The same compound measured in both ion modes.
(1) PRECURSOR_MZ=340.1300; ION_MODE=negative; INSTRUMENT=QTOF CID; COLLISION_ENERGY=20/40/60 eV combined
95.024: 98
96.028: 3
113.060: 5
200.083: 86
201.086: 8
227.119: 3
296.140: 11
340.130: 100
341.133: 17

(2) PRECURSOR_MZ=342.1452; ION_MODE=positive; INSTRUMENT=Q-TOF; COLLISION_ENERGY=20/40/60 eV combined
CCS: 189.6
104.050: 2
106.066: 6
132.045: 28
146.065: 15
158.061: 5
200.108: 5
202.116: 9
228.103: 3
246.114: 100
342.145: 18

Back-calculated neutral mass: 341.1373 from 340.1300 as [M-H]-, 341.1379 from 342.1452 as [M+H]+.
formula	C18H19N3O4
fragments	from the [M-H]- precursor, 296.140 C17H18N3O2-; 200.083 C11H10N3O-; 113.060 C6H9O2-; 95.024 C4H3N2O-
smiles	c1(=O)ncccn1Cc1cccc(NC(=O)C2(C(=O)O)CC2(C)C)c1
